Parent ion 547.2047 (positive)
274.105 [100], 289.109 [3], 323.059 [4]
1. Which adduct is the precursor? [2M+H]+
2. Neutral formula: C13H14F3NO2
3. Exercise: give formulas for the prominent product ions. 274.105 C13H15F3NO2+
4. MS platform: Bruker timsTOF Pro 2
5. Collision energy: 20 eV
6. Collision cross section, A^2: 221.8
